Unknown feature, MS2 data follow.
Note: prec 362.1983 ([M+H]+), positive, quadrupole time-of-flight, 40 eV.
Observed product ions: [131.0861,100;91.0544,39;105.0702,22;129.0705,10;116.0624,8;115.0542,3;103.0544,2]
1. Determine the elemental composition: C21H23N5O
2. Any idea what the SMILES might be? Cc1ccc(Cc2nnn(CC(=O)NC(c3ccccc3)C3CC3)n2)cc1
3. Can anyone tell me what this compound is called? N-[cyclopropyl(phenyl)methyl]-2-{5-[(4-methylphenyl)methyl]-2H-1,2,3,4-tetrazol-2-yl}acetamide
